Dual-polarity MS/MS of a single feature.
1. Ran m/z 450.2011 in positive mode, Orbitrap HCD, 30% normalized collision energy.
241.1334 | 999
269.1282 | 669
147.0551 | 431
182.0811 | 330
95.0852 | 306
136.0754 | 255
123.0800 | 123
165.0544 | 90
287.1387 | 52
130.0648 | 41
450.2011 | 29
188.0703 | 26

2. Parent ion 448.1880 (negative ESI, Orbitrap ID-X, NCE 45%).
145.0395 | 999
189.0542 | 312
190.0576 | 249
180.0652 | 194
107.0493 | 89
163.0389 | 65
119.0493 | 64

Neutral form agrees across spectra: 449.1938 from 450.2011 as [M+H]+; 449.1953 from 448.1880 as [M-H]-.
{"formula": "C25H27N3O5", "fragments": "from the [M+H]+ precursor, 269.1282 C16H17N2O2+, 241.1334 C15H17N2O+, 182.0811 C9H12NO3+, 147.0551 C8H7N2O+, 95.0852 C7H11+", "smiles": "O=C(NC(Cc1ccc(O)cc1)C(=O)O)C1CCC(Cn2cnc3ccccc3c2=O)CC1"}
